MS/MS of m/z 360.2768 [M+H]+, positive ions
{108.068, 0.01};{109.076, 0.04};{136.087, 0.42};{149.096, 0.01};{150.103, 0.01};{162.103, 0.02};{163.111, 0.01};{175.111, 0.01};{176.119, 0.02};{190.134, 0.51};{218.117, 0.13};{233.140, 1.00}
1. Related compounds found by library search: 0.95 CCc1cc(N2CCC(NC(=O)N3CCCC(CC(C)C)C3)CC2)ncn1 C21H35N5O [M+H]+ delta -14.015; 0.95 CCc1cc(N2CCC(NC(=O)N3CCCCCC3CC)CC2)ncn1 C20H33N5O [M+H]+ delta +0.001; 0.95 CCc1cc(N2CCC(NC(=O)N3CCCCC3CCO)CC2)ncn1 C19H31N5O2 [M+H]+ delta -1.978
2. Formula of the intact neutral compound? C20H33N5O
3. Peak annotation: 233.140 C12H17N4O+, 218.117 C11H14N4O+, 190.134 C11H16N3+, 136.087 C7H10N3+, 109.076 C6H9N2+
4. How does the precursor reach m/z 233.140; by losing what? C8H17N
5. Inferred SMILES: CCCC1CCCCN1C(=O)NC1CCN(c2cc(CC)ncn2)CC1
6. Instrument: Bruker timsTOF Pro 2
7. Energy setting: 60 eV
8. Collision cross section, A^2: 198.7
